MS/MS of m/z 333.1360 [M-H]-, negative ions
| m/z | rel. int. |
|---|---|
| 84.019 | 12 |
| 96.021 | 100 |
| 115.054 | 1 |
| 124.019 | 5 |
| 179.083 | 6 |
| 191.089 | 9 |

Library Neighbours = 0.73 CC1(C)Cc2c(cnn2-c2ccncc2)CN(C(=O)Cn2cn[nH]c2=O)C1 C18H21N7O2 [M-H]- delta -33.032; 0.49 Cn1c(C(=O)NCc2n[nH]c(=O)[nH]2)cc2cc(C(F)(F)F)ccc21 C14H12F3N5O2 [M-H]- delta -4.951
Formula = C19H18N4O2
Smiles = O=C(Cn1cn[nH]c1=O)N1Cc2ccccc2C(c2ccccc2)C1
Instrument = Bruker timsTOF Pro 2
Collision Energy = 60 eV
Ccs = 179.9
